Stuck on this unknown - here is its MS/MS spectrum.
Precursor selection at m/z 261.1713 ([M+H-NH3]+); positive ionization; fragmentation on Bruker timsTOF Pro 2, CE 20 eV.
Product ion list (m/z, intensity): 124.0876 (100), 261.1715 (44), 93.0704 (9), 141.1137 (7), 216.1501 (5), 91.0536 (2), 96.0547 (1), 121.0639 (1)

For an [M+H-NH3]+ ion, the uncharged species has mass 261.1713 + 16.0193 = 277.1906 Da.
Note: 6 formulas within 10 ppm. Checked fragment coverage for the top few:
C14H23N5O +1.1 ppm, 100%
C11H24FN5O2 -3.0 ppm, 98%
C12H28N3O2P -4.8 ppm, 97%
With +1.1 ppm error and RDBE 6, C14H23N5O fits the fragments better than the alternatives.
So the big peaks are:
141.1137 C6H13N4+, loss of C8H8O
124.0876 C6H10N3+, loss of C8H11NO
93.0704 C7H9+, loss of C7H12N4O
Parts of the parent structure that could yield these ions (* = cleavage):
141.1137 *NCc1nn(CC)nc1C
124.0876 *Cc1nn(CC)nc1C
93.0704 *C1CC2CC(*)C2C1
Identity: 6-amino-N-[(2-ethyl-5-methyl-2H-1,2,3-triazol-4-yl)methyl]bicyclo[3.2.0]heptane-3-carboxamide, C14H23N5O, structure CCn1nc(C)c(CNC(=O)C2CC3CC(N)C3C2)n1.
